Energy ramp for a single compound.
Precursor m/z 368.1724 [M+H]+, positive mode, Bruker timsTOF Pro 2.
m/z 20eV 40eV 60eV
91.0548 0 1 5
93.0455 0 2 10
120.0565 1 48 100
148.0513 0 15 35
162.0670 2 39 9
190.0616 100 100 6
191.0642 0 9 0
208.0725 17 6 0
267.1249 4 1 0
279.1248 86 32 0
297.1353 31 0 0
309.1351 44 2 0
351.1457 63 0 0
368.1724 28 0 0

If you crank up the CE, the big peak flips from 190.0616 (C9H8N3O2+) to 120.0565 (C6H6N3+).
Fragments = 351.1457 C19H19N4O3+; 309.1351 C17H17N4O2+; 297.1353 C16H17N4O2+; 279.1248 C16H15N4O+; 190.0616 C9H8N3O2+; 162.0670 C8H8N3O+; 148.0513 C7H6N3O+; 120.0565 C6H6N3+
Formula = C19H21N5O3
Smiles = Cc1cccc(N(CCC(N)=O)C(=O)c2nc(-c3cnn(C)c3)oc2C)c1
